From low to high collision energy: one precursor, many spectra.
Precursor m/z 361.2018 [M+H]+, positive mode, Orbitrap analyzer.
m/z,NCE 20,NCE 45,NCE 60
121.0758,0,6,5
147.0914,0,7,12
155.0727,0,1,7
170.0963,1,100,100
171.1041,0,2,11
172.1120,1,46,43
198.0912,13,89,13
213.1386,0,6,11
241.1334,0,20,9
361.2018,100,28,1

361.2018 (C22H25N4O+) is most intense at low collision energy but is overtaken by 170.0963 (C12H12N+) at high collision energy.
formula: C22H24N4O
smiles: Cc1cc(C)cc2c(C(=O)N3CCN(c4ccccn4)CC3)cc(C)nc12
name: 2,6,8-TRIMETHYL-4-[4-(PYRIDIN-2-YL)PIPERAZINE-1-CARBONYL]QUINOLINE
